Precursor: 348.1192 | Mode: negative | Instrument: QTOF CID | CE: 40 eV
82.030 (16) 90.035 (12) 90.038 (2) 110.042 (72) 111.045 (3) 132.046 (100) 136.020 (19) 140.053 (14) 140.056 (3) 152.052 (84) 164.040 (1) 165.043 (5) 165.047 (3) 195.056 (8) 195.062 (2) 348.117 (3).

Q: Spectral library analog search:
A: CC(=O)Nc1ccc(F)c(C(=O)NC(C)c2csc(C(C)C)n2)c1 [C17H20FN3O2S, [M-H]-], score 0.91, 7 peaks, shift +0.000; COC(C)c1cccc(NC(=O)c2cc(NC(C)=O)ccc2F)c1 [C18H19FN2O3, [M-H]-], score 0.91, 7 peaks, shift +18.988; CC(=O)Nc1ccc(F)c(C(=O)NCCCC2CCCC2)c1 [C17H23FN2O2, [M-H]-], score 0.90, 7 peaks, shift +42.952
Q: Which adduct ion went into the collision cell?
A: [M-H]-
Q: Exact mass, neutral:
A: 349.1260
Q: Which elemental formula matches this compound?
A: C17H20FN3O2S
Q: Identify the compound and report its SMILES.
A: Cc1sc(CCNC(=O)c2cc(NC(C)=O)ccc2F)nc1CC
Q: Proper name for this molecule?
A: 5-acetamido-N-[2-(4-ethyl-5-methyl-1,3-thiazol-2-yl)ethyl]-2-fluorobenzamide
